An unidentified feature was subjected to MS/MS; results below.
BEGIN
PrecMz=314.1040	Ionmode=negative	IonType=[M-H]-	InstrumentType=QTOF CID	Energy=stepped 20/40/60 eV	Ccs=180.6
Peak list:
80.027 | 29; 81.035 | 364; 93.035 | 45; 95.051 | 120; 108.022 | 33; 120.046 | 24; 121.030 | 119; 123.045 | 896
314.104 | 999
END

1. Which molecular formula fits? C17H17NO5
2. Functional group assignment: carboxylic acid; amide; benzene ring; morpholine; furan
3. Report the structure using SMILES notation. Cc1ccc(C2COCCN2C(=O)c2cccc(C(=O)O)c2)o1
